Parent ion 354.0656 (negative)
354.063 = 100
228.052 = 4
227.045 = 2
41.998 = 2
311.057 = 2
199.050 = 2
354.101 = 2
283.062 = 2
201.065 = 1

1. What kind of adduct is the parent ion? [M-H]-
2. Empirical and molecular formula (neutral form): C18H14ClN3O3
3. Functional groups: lactam; benzene ring; pyridine; furan; aryl chloride
4. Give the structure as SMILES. Cc1cc(C)c2c3c(oc2n1)C(=O)N(c1cccc(Cl)c1)CC(=O)N3
5. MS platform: Orbitrap ID-X
6. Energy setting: NCE 20%
